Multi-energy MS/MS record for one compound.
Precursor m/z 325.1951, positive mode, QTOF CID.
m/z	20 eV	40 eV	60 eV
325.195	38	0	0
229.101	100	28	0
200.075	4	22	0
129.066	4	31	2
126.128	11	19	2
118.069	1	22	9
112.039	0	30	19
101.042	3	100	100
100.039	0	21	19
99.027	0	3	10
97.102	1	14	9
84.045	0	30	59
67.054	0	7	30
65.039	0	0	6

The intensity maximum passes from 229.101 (C10H17N2O2S+) at low energy to 101.042 (C5H9S+) at high energy.
adduct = [M+H]+
formula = C17H28N2O2S
smiles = O=C(NC1CCSCC1)C1CC(=O)N(C2CCCCCC2)C1
